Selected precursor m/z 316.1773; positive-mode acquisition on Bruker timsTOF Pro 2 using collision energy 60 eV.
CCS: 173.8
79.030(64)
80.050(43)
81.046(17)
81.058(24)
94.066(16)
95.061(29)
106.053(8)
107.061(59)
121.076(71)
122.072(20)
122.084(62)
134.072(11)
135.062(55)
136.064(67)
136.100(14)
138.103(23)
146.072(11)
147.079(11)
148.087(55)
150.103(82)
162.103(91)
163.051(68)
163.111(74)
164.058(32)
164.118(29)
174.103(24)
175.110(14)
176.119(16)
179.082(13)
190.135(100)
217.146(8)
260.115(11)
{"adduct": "[M+H]+", "candidate_formulas": "C16H21N5O2 (+1.6 ppm), C13H22FN5O3 (-2.0 ppm), C13H25ClF3N3 (+3.5 ppm), C14H26N3O3P (-3.7 ppm), C11H22ClN9 (+4.3 ppm); 24 CHNOPSFCl formulas within 10 ppm", "formula": "C16H21N5O2", "precursor_ion": "C16H22N5O2+", "smiles": "COc1cnc(C2CCCN2c2ccnc(C(C)C)n2)[nH]c1=O"}
